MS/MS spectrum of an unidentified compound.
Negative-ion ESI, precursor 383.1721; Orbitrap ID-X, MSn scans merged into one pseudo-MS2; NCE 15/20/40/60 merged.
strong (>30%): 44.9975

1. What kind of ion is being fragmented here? [M+HCOO]-
2. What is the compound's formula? C19H22N4O2
3. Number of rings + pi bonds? 11
4. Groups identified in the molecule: amide, aniline nitrogen, urea, benzene ring
5. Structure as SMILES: CN1CCN(C(=O)c2ccc(CNC(N)=O)cc2)Cc2ccccc21
